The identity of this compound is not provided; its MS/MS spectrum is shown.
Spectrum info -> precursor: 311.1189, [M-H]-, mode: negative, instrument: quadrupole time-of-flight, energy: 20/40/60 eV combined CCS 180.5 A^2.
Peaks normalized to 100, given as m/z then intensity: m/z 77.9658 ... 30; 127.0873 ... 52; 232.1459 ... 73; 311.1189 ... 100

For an [M-H]- ion, the uncharged species has mass 311.1189 + 1.0073 = 312.1262 Da.
Q: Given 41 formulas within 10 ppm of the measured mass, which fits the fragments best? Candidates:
C13H20N4O3S +1.8 ppm, 100%
C10H21FN4O4S -1.9 ppm, 100%
C11H25N2O4PS -3.5 ppm, 100%
C11H22FN2O5P +3.7 ppm, 100%
Equal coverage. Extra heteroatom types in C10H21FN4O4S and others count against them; C13H20N4O3S stands (+1.8 ppm, RDBE 6).
Main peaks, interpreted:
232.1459 C13H18N3O-, loss of HNO2S
127.0873 C6H11N2O-, loss of C7H8N2O2S
77.9658 NO2S-, loss of C13H19N3O
Our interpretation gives N-[(3-methylpyridin-2-yl)methyl]-1-sulfamoylpiperidine-4-carboxamide (C13H20N4O3S): c1ccnc(CNC(=O)C2CCN(S(N)(=O)=O)CC2)c1C
